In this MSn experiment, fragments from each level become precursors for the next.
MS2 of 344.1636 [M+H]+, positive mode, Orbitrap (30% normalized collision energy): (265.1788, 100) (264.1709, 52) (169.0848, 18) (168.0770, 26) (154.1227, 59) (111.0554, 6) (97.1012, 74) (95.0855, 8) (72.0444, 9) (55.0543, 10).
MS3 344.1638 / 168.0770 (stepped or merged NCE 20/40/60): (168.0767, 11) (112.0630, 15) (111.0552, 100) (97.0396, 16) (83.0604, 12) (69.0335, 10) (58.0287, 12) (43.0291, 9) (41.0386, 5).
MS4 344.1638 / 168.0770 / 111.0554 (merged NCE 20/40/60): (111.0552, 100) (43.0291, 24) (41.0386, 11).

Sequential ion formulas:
C15H26N3O4S+, minus C8H16O2S gives C7H10N3O2+, minus C2H3NO gives C5H7N2O+
{"formula": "C15H25N3O4S", "smiles": "CN(CC1CCCCC1)C(=O)c1nnc(C(C)(C)S(C)(=O)=O)o1", "name": "N-(cyclohexylmethyl)-5-(2-methanesulfonylpropan-2-yl)-N-methyl-1,3,4-oxadiazole-2-carboxamide"}
